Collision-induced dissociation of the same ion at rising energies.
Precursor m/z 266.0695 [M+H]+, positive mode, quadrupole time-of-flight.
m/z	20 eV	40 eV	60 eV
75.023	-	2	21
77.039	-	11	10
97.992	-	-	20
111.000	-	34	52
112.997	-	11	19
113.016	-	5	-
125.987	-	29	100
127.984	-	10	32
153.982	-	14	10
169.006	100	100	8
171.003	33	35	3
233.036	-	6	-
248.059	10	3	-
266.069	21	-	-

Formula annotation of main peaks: 248.059 C12H11ClN3O+, 169.006 C8H6ClO2+, 111.000 C6H4Cl+, 97.992 C5H3Cl+, 77.039 C6H5+, 75.023 C6H3+
Which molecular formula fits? C12H12ClN3O2
Structural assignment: Cn1ccc(NC(=O)c2cc(Cl)ccc2OC)n1
